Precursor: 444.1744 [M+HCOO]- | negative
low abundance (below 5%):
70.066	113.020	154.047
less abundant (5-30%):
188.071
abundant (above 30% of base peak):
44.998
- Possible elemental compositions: C17H35ClNO3PS (-0.5 ppm), C22H23F2N3O2 (+0.9 ppm), C17H21N9O3 (-1.3 ppm), C19H24F3N3O3 (-2.0 ppm), C11H26ClN9O5 (+4.1 ppm); 49 CHNOPSFCl formulas within 5 ppm
- What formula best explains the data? C22H23F2N3O2
- Major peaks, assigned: 188.071 C11H10NO2-; 154.047 C8H6F2N-; 70.066 C4H8N-
- What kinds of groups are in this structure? amide; lactam; aniline nitrogen; benzene ring; aryl fluoride
- Give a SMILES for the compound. CN1CC(C(=O)N2CCCN(c3ccc(F)c(F)c3)CC2)c2ccccc2C1=O
- Which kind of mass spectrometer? Orbitrap ID-X
- CE: 60% (normalized)
